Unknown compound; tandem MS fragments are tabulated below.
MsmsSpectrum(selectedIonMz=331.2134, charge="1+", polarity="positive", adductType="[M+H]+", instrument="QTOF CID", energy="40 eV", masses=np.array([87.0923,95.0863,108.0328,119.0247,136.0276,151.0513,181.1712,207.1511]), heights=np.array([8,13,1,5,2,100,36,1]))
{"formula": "C18H26N4O2", "name": "4-{bicyclo[2.2.1]heptan-2-yl}-N-(2-methoxypyridin-4-yl)piperazine-1-carboxamide", "smiles": "COc1cc(NC(=O)N2CCN(C3CC4CCC3C4)CC2)ccn1"}
